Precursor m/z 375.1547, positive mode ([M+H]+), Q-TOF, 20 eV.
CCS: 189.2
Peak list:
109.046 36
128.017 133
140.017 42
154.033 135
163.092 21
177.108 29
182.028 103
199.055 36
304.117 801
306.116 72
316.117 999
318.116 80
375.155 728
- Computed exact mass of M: 374.1464
- Precursor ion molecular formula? C20H24FN2O2S+
- What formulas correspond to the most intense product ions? 316.117 C18H19FNOS+; 304.117 C17H19FNOS+; 182.028 C8H8NO2S+; 109.046 C7H6F+
- Which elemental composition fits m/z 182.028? C8H8NO2S+
- Name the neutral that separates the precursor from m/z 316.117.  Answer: C2H5NO
- Diagnostic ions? 109.046 = fluorobenzyl
- Formula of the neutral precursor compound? C20H23FN2O2S
- Anyone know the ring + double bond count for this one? 10
- Detected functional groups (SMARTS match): amide, benzene ring, thiophene, aryl fluoride
- Top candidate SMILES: CC(=O)NCc1ccc(C(=O)NCC2(c3ccc(F)cc3)CCCC2)s1
